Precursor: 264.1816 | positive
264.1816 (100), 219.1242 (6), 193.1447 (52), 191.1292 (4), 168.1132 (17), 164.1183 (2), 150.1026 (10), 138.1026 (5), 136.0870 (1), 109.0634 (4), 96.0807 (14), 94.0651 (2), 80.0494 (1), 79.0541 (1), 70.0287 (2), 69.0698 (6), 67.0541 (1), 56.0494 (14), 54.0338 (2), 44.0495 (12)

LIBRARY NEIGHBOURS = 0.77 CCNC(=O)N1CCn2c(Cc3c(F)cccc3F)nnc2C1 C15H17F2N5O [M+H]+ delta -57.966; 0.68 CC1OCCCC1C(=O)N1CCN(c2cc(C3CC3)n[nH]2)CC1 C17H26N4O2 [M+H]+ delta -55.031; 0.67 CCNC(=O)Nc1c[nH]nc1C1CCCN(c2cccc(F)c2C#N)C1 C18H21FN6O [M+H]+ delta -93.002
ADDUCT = [M+H]+
CANDIDATE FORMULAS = C13H29NS2 (+0.7 ppm), C13H21N5O (-1.1 ppm), C12H25NO5 (+4.0 ppm)
FORMULA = C13H21N5O
PRECURSOR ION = C13H22N5O+
FRAGMENTS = 193.1447 C10H17N4+, 150.1026 C8H12N3+, 69.0698 C5H9+, 56.0494 C3H6N+, 44.0495 C2H6N+
SMILES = CCNC(=O)N1CCn2c(nnc2C2CCCC2)C1
INSTRUMENT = Orbitrap ID-X
COLLISION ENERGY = merged NCE 20/45/60
